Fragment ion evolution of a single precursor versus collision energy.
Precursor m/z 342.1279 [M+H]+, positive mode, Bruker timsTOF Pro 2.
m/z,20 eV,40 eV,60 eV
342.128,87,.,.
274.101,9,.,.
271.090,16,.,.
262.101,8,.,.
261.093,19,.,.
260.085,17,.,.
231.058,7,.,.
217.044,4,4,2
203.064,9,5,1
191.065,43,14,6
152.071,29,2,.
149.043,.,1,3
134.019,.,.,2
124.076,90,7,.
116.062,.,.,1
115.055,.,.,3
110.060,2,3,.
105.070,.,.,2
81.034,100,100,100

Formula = C18H19N3O2S
Smiles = Cc1nc(NC(=O)CN(C)Cc2ccco2)sc1-c1ccccc1
